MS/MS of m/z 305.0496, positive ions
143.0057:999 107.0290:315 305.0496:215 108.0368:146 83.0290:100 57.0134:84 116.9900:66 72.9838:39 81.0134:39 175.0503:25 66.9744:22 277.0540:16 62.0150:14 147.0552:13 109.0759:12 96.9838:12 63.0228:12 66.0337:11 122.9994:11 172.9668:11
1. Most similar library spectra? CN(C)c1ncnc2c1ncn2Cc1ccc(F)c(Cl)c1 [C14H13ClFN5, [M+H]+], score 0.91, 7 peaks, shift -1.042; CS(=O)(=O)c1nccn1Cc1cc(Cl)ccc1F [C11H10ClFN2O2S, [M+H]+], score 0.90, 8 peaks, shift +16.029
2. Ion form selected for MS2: [M+H]+
3. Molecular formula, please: C15H10ClFN2O2
4. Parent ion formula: C15H11ClFN2O2+
5. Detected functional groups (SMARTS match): benzene ring; furan; aryl fluoride; aryl chloride
6. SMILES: n1c(-c2ccco2)ccc(=O)n1Cc1c(F)cccc1Cl
7. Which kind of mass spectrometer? Orbitrap ID-X, MSn scans merged into one pseudo-MS2
8. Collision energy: merged NCE 20/30/40/60
